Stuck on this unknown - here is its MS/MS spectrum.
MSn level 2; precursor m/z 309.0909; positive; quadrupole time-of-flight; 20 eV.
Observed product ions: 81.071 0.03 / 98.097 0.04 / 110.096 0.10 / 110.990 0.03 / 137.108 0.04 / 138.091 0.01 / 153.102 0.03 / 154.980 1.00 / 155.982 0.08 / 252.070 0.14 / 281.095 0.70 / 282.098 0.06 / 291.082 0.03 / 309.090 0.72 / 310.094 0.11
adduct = [M+H]+
formula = C14H16N2O4S
smiles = O=C1CN(C(=O)c2ccc(C(=O)O)s2)C2CCCCC2N1
